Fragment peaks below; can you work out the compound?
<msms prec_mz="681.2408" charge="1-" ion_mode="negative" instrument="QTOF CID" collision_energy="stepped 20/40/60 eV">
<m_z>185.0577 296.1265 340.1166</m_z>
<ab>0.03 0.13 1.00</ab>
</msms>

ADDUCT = [2M-H]-
NEUTRAL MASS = 341.1239
PRECURSOR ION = C34H35F6N2O6-
FORMULA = C17H18F3NO3
SMILES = CC1(C(=O)O)CCN(C(=O)C2CC2c2ccc(C(F)(F)F)cc2)C1
NAME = 3-methyl-1-{2-[4-(trifluoromethyl)phenyl]cyclopropanecarbonyl}pyrrolidine-3-carboxylic acid
